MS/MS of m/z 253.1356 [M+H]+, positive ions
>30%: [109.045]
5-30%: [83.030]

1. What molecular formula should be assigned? C13H17FN2O2
2. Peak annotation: 109.045 C7H6F+
3. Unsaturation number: 6
4. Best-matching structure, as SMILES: CC1CN(Cc2ccccc2F)CC(C(N)=O)O1
5. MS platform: Bruker timsTOF Pro 2
6. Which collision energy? 40 eV
7. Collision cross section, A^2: 156.3
